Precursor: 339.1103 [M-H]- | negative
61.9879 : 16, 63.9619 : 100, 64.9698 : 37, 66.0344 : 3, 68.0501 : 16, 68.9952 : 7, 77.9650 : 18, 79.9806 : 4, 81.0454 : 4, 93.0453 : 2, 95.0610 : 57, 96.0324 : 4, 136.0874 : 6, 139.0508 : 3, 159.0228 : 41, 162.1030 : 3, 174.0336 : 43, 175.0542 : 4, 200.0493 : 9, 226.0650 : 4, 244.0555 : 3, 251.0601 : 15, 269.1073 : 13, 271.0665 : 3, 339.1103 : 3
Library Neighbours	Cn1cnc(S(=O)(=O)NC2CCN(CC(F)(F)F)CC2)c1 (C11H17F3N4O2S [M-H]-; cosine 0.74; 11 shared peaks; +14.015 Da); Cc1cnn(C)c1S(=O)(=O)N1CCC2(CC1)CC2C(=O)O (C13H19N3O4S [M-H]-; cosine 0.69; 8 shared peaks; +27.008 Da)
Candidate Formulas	C9H18ClFN8O3 (+0.4 ppm), C17H16N4O4 (+1.2 ppm), C12H19F3N4O2S (-1.5 ppm), C13H21FO9 (+1.8 ppm), C10H13F5N8 (-2.2 ppm); 33 CHNOPSFCl formulas within 5 ppm
Formula	C12H19F3N4O2S
Smiles	Cc1cnn(C)c1S(=O)(=O)NC1CCN(CC(F)(F)F)CC1
Instrument	Orbitrap ID-X
Collision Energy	NCE 60
